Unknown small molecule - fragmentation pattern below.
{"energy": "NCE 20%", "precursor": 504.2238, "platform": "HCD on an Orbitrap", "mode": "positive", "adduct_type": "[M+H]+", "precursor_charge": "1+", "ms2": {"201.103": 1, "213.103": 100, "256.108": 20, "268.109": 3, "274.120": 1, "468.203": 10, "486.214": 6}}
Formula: C27H29N5O5
Name: Scequinadoline I
Smiles: CC(C)C1(O)NC(=O)C(CC2(O)c3ccccc3N3C(=O)C(C)(C)NC32)n2c1nc1ccccc1c2=O
